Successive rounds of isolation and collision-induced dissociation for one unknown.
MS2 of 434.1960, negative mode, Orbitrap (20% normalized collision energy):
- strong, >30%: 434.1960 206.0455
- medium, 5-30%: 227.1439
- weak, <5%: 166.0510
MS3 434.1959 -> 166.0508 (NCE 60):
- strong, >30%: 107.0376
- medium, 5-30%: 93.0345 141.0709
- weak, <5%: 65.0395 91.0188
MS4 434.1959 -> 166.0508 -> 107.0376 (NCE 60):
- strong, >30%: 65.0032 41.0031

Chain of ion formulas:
C26H28NO5- -(C18H20O2)-> C8H8NO3- -(C2H3O2)-> C6H5NO-
Adduct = [M-H]-
Formula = C26H29NO5
Class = Benzoic acids and derivatives
Smiles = COC(=O)c1ccc(O)c(NC(=O)COc2ccc(C34CC5CC(CC(C5)C3)C4)cc2)c1
